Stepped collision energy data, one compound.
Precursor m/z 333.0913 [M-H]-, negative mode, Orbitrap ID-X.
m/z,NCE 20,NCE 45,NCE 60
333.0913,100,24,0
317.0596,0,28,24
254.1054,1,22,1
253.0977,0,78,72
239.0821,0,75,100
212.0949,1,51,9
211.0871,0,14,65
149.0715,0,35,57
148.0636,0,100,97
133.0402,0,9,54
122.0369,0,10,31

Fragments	317.0596 C15H13N2O4S-, 149.0715 C8H9N2O-, 148.0636 C8H8N2O-, 133.0402 C7H5N2O-
Formula	C16H18N2O4S
Smiles	c1c(C)ccc(OC)c1S(=O)(=O)Nc1ccc(NC(C)=O)cc1
